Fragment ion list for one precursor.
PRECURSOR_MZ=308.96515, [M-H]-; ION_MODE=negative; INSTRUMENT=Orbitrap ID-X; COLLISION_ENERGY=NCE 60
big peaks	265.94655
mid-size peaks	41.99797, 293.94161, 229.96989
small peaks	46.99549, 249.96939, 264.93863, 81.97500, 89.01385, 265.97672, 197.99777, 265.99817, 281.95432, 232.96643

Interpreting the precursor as [M-H]- gives M = 308.96515 + 1.0073, i.e. 309.9724 Da.
A 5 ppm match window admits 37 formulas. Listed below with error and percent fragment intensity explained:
C8H7FN2O6S2 -1.7 ppm, 90%
C12H8ClN2O2PS -2.7 ppm, 98%
C13H8Cl2N2OS -3.3 ppm, 98%
C7H5F2N4O4PS -4.2 ppm, 92%
Rather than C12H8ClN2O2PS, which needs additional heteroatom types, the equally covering C13H8Cl2N2OS is selected (-3.3 ppm, RDBE 10).
Diagnostic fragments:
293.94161 C12H4Cl2N2OS-, loss of a methyl radical (CH3)
265.94655 C11H4Cl2N2S-, loss of C2H3O
264.93863 C11H3Cl2N2S-, loss of C2H4O
46.99549 CH3S-, loss of C12H4Cl2N2O
41.99797 CNO-, loss of C12H7Cl2NS; cyanate
Matched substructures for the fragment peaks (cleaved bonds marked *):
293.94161 *Sc1cc(-c2ccc(Cl)cc2Cl)[nH]c(=O)c1C#N
Formula C13H8Cl2N2OS - structure CSc1cc(-c2ccc(Cl)cc2Cl)[nH]c(=O)c1C#N.
